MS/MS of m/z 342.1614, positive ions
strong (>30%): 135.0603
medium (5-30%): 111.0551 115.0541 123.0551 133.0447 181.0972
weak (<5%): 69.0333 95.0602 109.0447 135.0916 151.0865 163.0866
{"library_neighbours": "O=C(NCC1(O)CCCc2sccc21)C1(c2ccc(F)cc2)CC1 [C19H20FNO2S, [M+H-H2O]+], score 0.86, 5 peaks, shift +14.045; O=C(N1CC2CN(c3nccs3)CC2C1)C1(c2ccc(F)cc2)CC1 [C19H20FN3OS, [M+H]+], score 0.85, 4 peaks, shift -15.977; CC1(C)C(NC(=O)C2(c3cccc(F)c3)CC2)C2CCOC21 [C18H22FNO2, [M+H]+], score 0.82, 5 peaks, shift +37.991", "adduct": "[M+H]+", "neutral_mass": "341.1540", "candidate_formulas": "C19H20FN3O2 (+0.5 ppm), C9H18F3N9O2 (+1.7 ppm), C11H27N5O3S2 (-4.1 ppm); 24 CHNOPSFCl formulas within 5 ppm", "formula": "C19H20FN3O2", "precursor_ion": "C19H21FN3O2+", "fragments": "163.0866 C9H11N2O+; 135.0916 C8H11N2+; 135.0603 C9H8F+; 133.0447 C9H6F+; 123.0551 C6H7N2O+; 115.0541 C9H7+; 111.0551 C5H7N2O+; 109.0447 C7H6F+", "smiles": "Cc1ccc(=O)n(CC2CN(C(=O)C3(c4ccc(F)cc4)CC3)C2)n1", "instrument": "Orbitrap ID-X", "collision_energy": "NCE 60"}
